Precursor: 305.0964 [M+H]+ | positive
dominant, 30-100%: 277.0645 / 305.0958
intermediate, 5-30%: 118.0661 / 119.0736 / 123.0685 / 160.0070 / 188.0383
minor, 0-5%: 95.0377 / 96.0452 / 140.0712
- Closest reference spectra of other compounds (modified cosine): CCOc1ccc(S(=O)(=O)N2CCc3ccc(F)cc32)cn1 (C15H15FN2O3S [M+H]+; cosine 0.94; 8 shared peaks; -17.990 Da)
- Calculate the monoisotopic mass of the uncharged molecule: 304.0882
- Empirical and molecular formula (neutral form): C15H16N2O3S
- The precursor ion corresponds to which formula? C15H17N2O3S+
- Write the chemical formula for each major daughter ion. 277.0645 C13H13N2O3S+, 188.0383 C7H10NO3S+, 160.0070 C5H6NO3S+
- Structure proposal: CCOc1ccc(S(=O)(=O)N2CCc3ccccc32)cn1
- MS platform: Bruker timsTOF Pro 2
- CE: 20 eV
- CCS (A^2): 168.8
